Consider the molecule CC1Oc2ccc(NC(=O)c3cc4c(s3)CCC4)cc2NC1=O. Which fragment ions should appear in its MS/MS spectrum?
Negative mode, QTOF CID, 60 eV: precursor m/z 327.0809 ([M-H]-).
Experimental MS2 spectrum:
175.052 | 12 = C9H7N2O2-
175.015 | 5 = C8H3N2O3-
161.036 | 4 = C8H5N2O2-
159.021 | 7 = C8H3N2O2-
149.035 | 13 = C7H5N2O2-
148.030 | 2
147.021 | 2 = C7H3N2O2-
123.028 | 100 = C7H7S-
122.020 | 6 = C7H6S-
121.012 | 16 = C7H5S-
120.004 | 4 = C7H4S-
103.030 | 2 = C6H3N2-
Ion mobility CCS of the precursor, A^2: 184.9
